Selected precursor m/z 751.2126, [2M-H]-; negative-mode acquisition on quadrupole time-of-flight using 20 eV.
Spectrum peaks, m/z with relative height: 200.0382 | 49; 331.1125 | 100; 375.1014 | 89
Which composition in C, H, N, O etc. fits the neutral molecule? C18H20N2O5S. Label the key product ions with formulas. 331.1125 C17H19N2O3S-; 200.0382 C8H10NO3S-. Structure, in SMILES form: CC(C)Oc1ccc(S(=O)(=O)N2CCC(C(=O)O)c3ccccc32)cn1. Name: 1-{[6-(propan-2-yloxy)pyridin-3-yl]sulfonyl}-1,2,3,4-tetrahydroquinoline-4-carboxylic acid.
